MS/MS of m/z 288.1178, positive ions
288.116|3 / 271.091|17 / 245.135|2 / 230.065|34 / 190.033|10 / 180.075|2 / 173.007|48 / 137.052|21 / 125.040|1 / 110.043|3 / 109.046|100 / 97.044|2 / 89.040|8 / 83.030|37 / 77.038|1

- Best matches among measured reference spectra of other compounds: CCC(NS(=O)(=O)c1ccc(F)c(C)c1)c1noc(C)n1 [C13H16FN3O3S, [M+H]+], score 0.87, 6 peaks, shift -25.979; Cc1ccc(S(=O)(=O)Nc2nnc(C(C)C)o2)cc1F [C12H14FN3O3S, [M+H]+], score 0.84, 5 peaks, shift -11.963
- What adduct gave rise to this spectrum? [M+NH4]+
- So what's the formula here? C12H15FN2O2S
- Hallmark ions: 109.046 = fluorobenzyl
- IHD? 6
- SMILES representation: CCC(CC#N)NS(=O)(=O)c1c(C)cccc1F
- Instrument: Bruker timsTOF Pro 2
- Energy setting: 20/40/60 eV combined
- CCS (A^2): 164.1
